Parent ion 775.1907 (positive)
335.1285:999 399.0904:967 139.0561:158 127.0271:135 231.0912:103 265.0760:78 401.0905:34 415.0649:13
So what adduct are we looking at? [2M+Na]+. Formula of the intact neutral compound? C17H17FN4O3S. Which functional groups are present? sulfone; methoxy; benzene ring; pyridine; aryl fluoride. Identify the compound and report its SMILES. CCn1c(-c2ccccn2)nnc1S(=O)(=O)Cc1ccc(OC)c(F)c1. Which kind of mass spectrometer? Bruker timsTOF Pro 2. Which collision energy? 40 eV. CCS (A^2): 262.5.
